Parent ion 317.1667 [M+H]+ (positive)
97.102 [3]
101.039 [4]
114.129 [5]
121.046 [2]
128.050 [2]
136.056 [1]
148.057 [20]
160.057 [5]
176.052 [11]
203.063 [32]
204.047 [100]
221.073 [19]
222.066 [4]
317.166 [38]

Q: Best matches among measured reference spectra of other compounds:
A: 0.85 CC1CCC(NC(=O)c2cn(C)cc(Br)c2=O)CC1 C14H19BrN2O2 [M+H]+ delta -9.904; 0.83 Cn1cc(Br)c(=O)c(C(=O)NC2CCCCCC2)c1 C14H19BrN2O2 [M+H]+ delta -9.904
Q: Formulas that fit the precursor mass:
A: C19H25O2P (+0.7 ppm), C18H21FN2O2 (+2.3 ppm), C11H26F2N4S2 (+8.6 ppm); 34 CHNOPSFCl formulas within 10 ppm
Q: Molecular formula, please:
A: C18H21FN2O2
Q: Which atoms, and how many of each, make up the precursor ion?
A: C18H22FN2O2+
Q: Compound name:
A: N-(2,2-dimethylcyclopentyl)-6-fluoro-8-methyl-4-oxo-1,4-dihydroquinoline-3-carboxamide
Q: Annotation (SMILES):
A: CC1(C)CCCC1NC(=O)c1c[nH]c2c(C)cc(F)cc2c1=O
Q: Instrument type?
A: Bruker timsTOF Pro 2
Q: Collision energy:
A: 20/40/60 eV combined
Q: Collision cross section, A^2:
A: 178.1
